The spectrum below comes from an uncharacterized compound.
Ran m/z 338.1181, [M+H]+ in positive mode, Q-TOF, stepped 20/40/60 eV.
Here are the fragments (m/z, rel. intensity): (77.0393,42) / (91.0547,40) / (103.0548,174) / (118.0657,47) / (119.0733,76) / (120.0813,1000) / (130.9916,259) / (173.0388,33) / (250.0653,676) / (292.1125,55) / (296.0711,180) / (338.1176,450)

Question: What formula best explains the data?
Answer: C15H19N3O4S
Question: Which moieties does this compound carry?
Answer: carboxylic acid, sulfonamide, benzene ring, pyrazole
Question: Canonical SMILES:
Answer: CC(C)n1cc(S(=O)(=O)NC(Cc2ccccc2)C(=O)O)cn1
